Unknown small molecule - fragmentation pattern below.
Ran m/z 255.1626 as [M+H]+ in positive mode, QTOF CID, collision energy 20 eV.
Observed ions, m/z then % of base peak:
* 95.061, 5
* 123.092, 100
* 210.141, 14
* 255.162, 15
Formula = C12H19FN4O
Smiles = CCn1cc(CCN2CC(F)CC2C(N)=O)cn1
